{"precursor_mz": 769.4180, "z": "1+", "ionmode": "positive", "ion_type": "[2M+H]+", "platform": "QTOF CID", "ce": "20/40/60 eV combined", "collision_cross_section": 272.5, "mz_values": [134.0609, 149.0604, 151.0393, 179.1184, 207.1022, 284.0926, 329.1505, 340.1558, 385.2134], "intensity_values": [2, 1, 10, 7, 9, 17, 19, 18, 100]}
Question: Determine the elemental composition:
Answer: C22H28N2O4
Question: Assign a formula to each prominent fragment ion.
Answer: 385.2134 C22H29N2O4+, 340.1558 C20H22NO4+, 329.1505 C18H21N2O4+, 284.0926 C16H14NO4+, 207.1022 C12H15O3+, 179.1184 C10H15N2O+, 151.0393 C8H7O3+
Question: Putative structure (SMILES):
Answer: CCNC(=O)c1ccc(C)c(NC(=O)c2ccc(OC)cc2OCC(C)C)c1
